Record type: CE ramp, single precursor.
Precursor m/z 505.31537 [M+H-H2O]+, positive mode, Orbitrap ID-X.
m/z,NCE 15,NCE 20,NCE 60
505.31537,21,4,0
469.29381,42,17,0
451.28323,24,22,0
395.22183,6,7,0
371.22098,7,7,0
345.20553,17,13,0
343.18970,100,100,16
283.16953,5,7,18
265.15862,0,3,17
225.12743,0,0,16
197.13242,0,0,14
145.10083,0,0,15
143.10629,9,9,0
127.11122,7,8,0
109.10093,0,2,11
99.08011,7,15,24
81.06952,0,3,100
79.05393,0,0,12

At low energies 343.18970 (C21H27O4+) dominates the spectrum; 81.06952 (C6H9+) does so at high energies.
formula: C29H46O8
smiles: CC(=O)OC1CC2(C)C(CC1O)C(=O)C=C1C2CCC2(C)C(C(C)(O)C(O)CCC(C)(C)O)CCC12O
name: 2-O-Acetyl-20-hydroxyecdysone
main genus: Rhaponticum
